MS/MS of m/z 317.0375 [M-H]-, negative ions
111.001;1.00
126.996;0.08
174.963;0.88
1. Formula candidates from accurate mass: C12H12ClF5O2 (+0.6 ppm), C12H15ClN2O4S (+2.1 ppm), C11H18ClF2O2PS (+8.2 ppm); 89 CHNOPSFCl formulas within 10 ppm
2. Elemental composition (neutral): C12H15ClN2O4S
3. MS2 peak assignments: 174.963 C6H4ClO2S-; 111.001 C6H4Cl-
4. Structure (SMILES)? O=C(NC1CC1)C(CO)NS(=O)(=O)c1ccc(Cl)cc1
5. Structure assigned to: 2-(4-chlorobenzenesulfonamido)-N-cyclopropyl-3-hydroxypropanamide
6. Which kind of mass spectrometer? Bruker timsTOF Pro 2
7. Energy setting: 40 eV
8. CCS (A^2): 169.0
